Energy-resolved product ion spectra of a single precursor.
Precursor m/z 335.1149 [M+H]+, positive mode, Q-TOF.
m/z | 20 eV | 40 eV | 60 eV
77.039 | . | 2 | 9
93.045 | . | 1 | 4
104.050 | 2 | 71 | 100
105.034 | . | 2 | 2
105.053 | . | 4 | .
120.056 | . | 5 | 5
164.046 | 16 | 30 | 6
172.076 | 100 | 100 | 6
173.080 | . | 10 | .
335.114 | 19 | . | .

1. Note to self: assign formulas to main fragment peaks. 172.076 C11H10NO+, 164.046 C7H6N3O2+
2. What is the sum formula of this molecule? C18H14N4O3
3. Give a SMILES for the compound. Cc1oc(-c2ccccc2)nc1Cn1c(-c2cccnc2)noc1=O
